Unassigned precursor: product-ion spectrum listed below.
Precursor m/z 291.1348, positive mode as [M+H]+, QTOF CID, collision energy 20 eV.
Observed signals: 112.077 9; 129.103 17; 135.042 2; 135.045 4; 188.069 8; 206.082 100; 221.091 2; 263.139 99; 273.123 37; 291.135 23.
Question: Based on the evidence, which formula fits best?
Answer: C15H18N2O4
Question: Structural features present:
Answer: carboxylic acid, amide, lactam, benzene ring, piperazine
Question: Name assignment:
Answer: 3-[2-(2,2-dimethyl-3-oxopiperazin-1-yl)-2-oxoethyl]benzoic acid
Question: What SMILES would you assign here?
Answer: CC1(C)C(=O)NCCN1C(=O)Cc1cccc(C(=O)O)c1
